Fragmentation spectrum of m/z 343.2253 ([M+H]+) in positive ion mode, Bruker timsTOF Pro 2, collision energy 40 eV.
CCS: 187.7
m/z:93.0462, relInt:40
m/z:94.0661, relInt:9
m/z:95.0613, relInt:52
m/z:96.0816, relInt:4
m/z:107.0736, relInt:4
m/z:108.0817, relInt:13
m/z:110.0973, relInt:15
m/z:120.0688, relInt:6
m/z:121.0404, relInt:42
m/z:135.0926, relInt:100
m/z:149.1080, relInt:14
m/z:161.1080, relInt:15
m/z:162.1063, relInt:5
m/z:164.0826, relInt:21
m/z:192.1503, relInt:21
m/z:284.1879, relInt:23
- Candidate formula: C18H26N6O
- Best-matching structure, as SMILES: c1(C)cnc(C(=O)N(C)CC2CCCN(C)C2c2cnn(C)c2)cn1
